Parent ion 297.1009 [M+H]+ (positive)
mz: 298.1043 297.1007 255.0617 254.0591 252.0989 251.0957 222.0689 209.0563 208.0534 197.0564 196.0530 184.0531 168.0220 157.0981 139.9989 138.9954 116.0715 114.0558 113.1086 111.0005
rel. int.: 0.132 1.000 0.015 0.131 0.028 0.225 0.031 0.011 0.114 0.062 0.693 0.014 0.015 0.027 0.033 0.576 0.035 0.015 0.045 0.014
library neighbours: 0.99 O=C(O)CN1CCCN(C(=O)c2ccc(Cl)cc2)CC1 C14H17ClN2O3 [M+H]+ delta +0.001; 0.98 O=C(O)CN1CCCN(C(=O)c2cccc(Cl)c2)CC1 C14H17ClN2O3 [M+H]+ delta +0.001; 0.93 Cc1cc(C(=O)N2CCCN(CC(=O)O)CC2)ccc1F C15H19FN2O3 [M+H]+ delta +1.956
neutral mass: 296.0928
candidate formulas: C14H17ClN2O3 (+2.9 ppm), C12H13FN4O4 (+5.2 ppm), C7H11F3N8O2 (-7.0 ppm), C9H14F6N2O2 (-7.8 ppm); 42 CHNOPSFCl formulas within 10 ppm
formula: C14H17ClN2O3
neutral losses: CH2O2 (formic acid (or H2O + CO)) to 251.0957
smiles: O=C(O)CN1CCCN(C(=O)c2ccccc2Cl)CC1
name: 2-[4-(2-chlorobenzoyl)-1,4-diazepan-1-yl]acetic acid
instrument: Bruker timsTOF Pro 2
collision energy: 20 eV
ccs: 164.1
